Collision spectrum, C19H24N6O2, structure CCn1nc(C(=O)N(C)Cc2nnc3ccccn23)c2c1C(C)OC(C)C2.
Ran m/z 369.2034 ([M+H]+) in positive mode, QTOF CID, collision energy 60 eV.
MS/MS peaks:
67.018 8
77.038 10
78.034 40 = C5H4N+
80.049 4
104.050 3 = C7H6N+
132.056 87 = C7H6N3+
135.056 80 = C7H7N2O+
161.035 2
163.087 100 = C9H11N2O+
179.083 4 = C9H11N2O2+
207.113 42 = C11H15N2O2+
CCS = 195.1
